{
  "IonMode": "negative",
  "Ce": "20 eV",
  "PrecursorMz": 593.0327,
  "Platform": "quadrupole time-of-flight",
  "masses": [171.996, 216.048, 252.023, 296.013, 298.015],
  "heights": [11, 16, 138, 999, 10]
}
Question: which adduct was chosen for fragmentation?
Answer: [2M-H]-
Question: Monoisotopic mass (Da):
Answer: 297.0204
Question: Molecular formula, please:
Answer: C13H9ClFNO4
Question: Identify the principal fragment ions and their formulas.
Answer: 296.013 C13H8ClFNO4-, 252.023 C12H8ClFNO2-
Question: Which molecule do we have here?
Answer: 5-{[(2-chloro-3-fluorophenyl)formamido]methyl}furan-2-carboxylic acid
Question: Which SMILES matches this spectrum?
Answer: O=C(O)c1ccc(CNC(=O)c2cccc(F)c2Cl)o1
